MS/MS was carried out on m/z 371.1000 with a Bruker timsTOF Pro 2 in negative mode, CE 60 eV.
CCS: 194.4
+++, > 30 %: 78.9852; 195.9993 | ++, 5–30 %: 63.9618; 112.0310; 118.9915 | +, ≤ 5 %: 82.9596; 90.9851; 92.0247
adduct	[M-H]-
neutral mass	372.1068
formula	C15H18F2N4O3S
smiles	C(=O)(Nc1ccc(C)cc1C)C(C)n1nc(C(F)F)c(S(C)(=O)=O)n1
